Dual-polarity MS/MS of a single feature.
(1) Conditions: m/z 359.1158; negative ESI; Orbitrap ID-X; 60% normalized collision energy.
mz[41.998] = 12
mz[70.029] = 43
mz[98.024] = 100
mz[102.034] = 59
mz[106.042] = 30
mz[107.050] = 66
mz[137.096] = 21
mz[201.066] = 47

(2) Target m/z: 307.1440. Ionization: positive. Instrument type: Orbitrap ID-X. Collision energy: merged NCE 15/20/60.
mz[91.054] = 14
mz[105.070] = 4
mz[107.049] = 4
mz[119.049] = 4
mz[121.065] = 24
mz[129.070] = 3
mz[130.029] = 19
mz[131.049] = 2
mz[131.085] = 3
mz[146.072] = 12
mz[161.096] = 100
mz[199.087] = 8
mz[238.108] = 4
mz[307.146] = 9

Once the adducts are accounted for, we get 324.1464 from 359.1158 as [M+Cl]-; 324.1473 from 307.1440 as [M+H-H2O]+.
1. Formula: C19H20N2O3
2. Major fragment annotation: from the [M+H-H2O]+ precursor, 161.096 C11H13O+; 146.072 C10H10O+; 130.029 C8H4NO+; 121.065 C8H9O+; 91.054 C7H7+
3. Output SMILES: COc1ccc(CC(C)(O)CNC(=O)c2cccc(C#N)c2)cc1
